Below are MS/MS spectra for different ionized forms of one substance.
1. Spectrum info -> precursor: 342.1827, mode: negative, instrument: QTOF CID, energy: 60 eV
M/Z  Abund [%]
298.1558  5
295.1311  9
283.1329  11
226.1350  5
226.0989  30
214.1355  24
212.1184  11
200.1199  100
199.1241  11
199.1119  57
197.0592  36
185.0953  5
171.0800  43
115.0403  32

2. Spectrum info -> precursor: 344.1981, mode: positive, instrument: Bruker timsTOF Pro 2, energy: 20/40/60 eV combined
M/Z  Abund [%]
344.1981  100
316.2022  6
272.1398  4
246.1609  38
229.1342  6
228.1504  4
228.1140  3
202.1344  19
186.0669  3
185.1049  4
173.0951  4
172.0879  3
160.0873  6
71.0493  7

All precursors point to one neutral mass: 343.1900 from 342.1827 as [M-H]-, 343.1908 from 344.1981 as [M+H]+.
Formula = C19H25N3O3
Fragments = from the [M-H]- precursor, 226.0989 C13H12N3O-; 214.1355 C13H16N3-; 212.1184 C13H14N3-; 200.1199 C12H14N3-; 199.1241 C13H15N2-
Smiles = CCCc1ccc(-c2cc(NC(=O)C3CCCO3)n(CCO)n2)cc1
Name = N-[1-(2-hydroxyethyl)-3-(4-propylphenyl)-1H-pyrazol-5-yl]oxolane-2-carboxamide
